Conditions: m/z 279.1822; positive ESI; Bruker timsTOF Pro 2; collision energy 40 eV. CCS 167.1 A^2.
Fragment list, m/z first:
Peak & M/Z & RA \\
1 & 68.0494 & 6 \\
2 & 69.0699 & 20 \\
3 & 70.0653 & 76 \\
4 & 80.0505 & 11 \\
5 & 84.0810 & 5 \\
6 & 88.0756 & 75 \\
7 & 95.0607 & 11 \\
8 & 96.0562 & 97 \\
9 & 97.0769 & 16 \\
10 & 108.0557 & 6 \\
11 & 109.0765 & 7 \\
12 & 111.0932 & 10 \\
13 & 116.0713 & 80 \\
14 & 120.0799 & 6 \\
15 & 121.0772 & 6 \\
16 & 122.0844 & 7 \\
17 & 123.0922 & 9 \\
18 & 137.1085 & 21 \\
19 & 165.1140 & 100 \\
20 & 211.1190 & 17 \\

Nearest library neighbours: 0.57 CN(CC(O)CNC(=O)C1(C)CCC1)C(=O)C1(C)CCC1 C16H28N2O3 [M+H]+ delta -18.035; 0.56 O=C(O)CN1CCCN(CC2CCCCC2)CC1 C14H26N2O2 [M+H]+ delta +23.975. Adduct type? [M+H]+. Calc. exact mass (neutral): 278.1743. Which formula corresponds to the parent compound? C14H22N4O2. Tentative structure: O=C(O)C(CC)N1CCc2nnn(C3CC(C)C3)c2C1. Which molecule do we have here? 2-[3-(3-methylcyclobutyl)-3H,4H,5H,6H,7H-[1,2,3]triazolo[4,5-c]pyridin-5-yl]butanoic acid.
